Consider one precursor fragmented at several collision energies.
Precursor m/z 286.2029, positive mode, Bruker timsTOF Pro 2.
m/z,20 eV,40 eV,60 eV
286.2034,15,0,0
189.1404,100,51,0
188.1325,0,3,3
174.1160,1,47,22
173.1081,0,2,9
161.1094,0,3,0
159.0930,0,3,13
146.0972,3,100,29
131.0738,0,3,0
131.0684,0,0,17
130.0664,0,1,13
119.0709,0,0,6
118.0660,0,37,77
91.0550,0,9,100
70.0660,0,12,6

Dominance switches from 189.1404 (C12H17N2+) to 91.0550 (C7H7+) across the collision energy range.
Determine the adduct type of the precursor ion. [M+H]+
Formula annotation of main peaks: 189.1404 C12H17N2+; 174.1160 C11H14N2+; 159.0930 C10H11N2+; 146.0972 C10H12N+; 130.0664 C9H8N+; 118.0660 C8H8N+; 91.0550 C7H7+; 70.0660 C4H8N+
Elemental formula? C16H23N5
Which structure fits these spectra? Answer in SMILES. c1(N2CCN(Cc3nnc(C)n3C)CC2)cccc(C)c1
